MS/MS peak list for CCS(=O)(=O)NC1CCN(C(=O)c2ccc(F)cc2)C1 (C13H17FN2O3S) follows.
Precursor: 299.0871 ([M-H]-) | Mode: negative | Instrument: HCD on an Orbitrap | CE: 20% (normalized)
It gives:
              Ion m/z    Relative intensity
              299.085                   100
              271.054                    17
              108.012                    11
               93.001                     7
               64.970                     5
              207.093                     2
               63.962                     2
